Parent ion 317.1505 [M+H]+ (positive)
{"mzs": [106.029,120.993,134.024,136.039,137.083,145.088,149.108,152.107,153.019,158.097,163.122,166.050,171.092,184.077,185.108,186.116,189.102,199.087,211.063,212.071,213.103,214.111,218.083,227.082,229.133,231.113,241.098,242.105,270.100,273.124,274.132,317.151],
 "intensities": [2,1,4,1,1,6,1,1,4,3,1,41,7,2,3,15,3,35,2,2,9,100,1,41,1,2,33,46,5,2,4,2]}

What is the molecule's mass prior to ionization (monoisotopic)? 316.1423
Assigned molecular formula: C17H20N2O4
double_bond_equivalents: 9
Output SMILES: COC(=O)c1coc(C(=O)N(C)c2ccc(C)c(N(C)C)c2)c1
Which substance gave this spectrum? methyl 5-{[3-(dimethylamino)-4-methylphenyl](methyl)carbamoyl}furan-3-carboxylate
Instrument: Bruker timsTOF Pro 2
Collision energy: 40 eV
Collision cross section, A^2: 183.9
